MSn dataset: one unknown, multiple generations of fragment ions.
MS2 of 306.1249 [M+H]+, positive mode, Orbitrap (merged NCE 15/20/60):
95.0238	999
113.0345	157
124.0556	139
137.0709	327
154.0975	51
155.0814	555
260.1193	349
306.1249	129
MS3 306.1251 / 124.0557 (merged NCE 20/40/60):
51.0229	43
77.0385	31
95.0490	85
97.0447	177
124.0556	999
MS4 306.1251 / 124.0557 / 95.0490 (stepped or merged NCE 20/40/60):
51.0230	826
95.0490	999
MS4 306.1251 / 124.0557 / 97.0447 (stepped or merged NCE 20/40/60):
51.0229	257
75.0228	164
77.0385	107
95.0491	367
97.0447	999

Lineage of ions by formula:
C15H17FN3O3+, minus C8H10N2O3 gives C7H7FN+, minus CHN gives C6H6F+
Molecular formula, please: C15H16FN3O3
Which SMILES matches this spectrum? CC(C)n1ccc(C(=O)NC(C(=O)O)c2ccccc2F)n1
